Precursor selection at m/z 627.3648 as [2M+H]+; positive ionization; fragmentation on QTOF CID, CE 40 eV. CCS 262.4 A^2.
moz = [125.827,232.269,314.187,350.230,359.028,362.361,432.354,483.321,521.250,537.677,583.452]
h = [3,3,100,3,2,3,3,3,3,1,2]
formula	C18H23N3O2
fragments	314.187 C18H24N3O2+
